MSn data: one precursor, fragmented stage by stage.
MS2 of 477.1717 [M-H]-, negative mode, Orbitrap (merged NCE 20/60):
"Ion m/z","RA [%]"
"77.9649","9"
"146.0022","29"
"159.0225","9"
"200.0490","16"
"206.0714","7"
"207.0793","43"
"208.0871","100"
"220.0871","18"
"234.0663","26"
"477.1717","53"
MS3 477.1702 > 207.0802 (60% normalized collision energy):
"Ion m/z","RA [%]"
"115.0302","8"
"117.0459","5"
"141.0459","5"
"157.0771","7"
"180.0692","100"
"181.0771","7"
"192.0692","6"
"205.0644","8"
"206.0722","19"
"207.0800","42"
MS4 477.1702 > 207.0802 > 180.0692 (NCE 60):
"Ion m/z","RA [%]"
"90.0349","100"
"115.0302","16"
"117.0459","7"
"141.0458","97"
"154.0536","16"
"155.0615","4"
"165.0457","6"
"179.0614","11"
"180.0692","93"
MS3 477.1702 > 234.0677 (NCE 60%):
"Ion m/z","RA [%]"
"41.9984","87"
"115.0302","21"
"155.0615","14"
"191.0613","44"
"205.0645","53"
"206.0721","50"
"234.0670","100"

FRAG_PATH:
C24H25N6O3S- -(C10H17N3O2S)-> C14H8N3O-
1. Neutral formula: C24H26N6O3S
2. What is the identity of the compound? N-[4-(1H-1,3-BENZODIAZOL-2-YL)PHENYL]-1-[(1-ETHYL-1H-IMIDAZOL-4-YL)SULFONYL]PIPERIDINE-3-CARBOXAMIDE
3. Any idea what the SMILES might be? n1cn(CC)cc1S(=O)(=O)N1CCCC(C(=O)Nc2ccc(-c3nc4ccccc4[nH]3)cc2)C1
